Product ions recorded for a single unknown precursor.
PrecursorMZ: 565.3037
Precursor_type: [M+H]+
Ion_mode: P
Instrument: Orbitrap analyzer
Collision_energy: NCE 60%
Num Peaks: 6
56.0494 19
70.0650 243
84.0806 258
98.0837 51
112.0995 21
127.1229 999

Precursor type [M+H]+; M(neutral) = 565.3037 - 1.0073 = 564.2964 Da.
160 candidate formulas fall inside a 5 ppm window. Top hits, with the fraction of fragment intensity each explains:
C29H45N2O7P 0.0 ppm, 100%
C19H44N6O13 -0.4 ppm, 100%
C32H36N8O2 +0.5 ppm, 100%
C26H42Cl2N10 -1.2 ppm, 100%
Both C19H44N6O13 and C32H36N8O2 rationalize the MS/MS pattern to the same extent, and the correct formula is C32H36N8O2 (+0.5 ppm, RDBE 19).
Product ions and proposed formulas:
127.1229 C7H15N2+, loss of C25H22N6O2
98.0837 C5H10N2+, loss of C27H27N6O2
84.0806 C5H10N+, loss of C27H27N7O2
70.0650 C4H8N+, loss of C28H29N7O2
Our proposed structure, Cc1cccc(Cn2nc(C3CC3)c3c(NC(=O)c4cnc5cc(OCCN6CCN(C)CC6)ccn45)cccc32)n1, matches the formula C32H36N8O2.
